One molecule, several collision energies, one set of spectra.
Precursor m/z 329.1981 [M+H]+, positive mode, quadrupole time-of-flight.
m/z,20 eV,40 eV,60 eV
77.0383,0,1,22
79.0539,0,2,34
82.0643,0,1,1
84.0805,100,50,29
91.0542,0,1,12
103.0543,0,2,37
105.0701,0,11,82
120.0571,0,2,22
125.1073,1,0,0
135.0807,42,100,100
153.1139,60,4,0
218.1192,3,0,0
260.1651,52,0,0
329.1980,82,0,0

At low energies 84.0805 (C5H10N+) dominates the spectrum; 135.0807 (C9H11O+) does so at high energies.
1. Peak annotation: 260.1651 C16H22NO2+, 153.1139 C7H13N4+, 135.0807 C9H11O+, 120.0571 C6H6N3+, 105.0701 C8H9+, 103.0543 C8H7+, 91.0542 C7H7+, 84.0805 C5H10N+
2. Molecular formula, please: C18H24N4O2
3. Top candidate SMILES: COc1ccc(C(C)CC(=O)N2CCC(n3ccnn3)CC2)cc1
